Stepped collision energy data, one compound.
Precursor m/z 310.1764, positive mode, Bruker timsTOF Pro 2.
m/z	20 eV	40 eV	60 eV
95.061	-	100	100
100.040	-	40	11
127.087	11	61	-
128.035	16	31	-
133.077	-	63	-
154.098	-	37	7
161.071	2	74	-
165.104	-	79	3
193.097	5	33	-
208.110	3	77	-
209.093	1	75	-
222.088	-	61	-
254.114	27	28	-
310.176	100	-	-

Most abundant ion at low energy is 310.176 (C15H24N3O4+); at high energy it is 95.061 (C5H7N2+).
{"adduct": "[M+H]+", "formula": "C15H23N3O4", "smiles": "COCCn1cc(C2C(C(=O)O)CC(=O)N2C(C)(C)C)cn1"}
